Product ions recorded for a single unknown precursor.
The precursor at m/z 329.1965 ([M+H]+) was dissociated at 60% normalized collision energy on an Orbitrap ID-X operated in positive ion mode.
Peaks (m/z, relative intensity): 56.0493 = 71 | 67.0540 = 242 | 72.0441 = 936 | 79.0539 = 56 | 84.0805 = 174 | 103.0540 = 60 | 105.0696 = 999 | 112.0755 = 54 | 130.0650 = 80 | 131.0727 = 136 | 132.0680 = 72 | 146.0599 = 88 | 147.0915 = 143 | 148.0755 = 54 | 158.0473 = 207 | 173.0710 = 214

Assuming [M+H]+, subtracting the adduct gives 329.1965 - 1.0073 = 328.1892 Da for the neutral.
Q: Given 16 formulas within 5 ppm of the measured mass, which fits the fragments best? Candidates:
C13H25ClN8 +0.5 ppm, 60%
C18H24N4O2 -2.1 ppm, 100%
C9H26FN8O2P -2.5 ppm, 53%
C11H21FN10O +2.6 ppm, 94%
C11H24N10S -4.2 ppm, 57%
best_formula=C18H24N4O2 ppm_error=-2.1 rdbe=9
Reading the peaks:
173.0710 C10H9N2O+, loss of C8H16N2O
158.0473 C9H6N2O+, loss of C9H19N2O
147.0915 C9H11N2+, loss of C9H14N2O2
132.0680 C8H8N2+, loss of C10H17N2O2
105.0696 C8H9+, loss of C10H16N4O2
84.0805 C5H10N+, loss of C13H15N3O2; tetrahydropyridinium (piperidine type)
72.0441 C3H6NO+, loss of C15H19N3O
67.0540 C5H7+, loss of C13H18N4O2
56.0493 C3H6N+, loss of C15H19N3O2
The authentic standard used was N,N-dimethyl-4-{3-[(2-methylphenyl)methyl]-1,2,4-oxadiazol-5-yl}piperidine-1-carboxamide, C18H24N4O2, SMILES O=C(N(C)C)N1CCC(c2nc(Cc3ccccc3C)no2)CC1.
